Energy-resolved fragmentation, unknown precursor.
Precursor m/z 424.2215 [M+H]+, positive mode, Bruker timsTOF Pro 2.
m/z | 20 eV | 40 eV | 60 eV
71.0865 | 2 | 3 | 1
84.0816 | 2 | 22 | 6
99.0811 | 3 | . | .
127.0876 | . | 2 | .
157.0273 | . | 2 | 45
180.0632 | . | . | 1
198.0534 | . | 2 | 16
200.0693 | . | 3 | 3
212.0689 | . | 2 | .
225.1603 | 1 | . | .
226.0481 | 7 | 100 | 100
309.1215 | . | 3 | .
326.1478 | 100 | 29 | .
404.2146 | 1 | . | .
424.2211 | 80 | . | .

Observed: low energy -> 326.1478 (C16H19F3N3O+) base peak; high energy -> 226.0481 (C11H7F3NO+) base peak.
1. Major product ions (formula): 326.1478 C16H19F3N3O+, 226.0481 C11H7F3NO+, 198.0534 C10H7F3N+, 84.0816 C5H10N+
2. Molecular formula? C22H28F3N3O2
3. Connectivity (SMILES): CCC(CC)C(=O)N1CCC(NC(=O)c2cc3cc(C(F)(F)F)ccc3n2C)CC1
